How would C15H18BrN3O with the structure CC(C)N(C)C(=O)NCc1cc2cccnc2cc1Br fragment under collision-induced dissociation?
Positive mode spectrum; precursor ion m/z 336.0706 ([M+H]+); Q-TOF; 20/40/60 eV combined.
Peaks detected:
141.0575   5 [C10H7N+]
142.0655   5 [C10H8N+]
155.0609   2 [C10H7N2+]
220.9838   45 [C10H8BrN+]
262.9819   100 [C11H8BrN2O+]
336.0713   28 [C15H19BrN3O+]
Ion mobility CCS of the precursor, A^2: 174.4
